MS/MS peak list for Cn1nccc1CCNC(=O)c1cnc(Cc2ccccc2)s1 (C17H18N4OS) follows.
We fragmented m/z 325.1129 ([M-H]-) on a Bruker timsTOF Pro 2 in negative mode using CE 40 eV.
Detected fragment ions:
**strong (>30%)** 116.050,174.039 [C10H8NS-]
**medium (5-30%)** 140.050
**weak (<5%)** 142.067
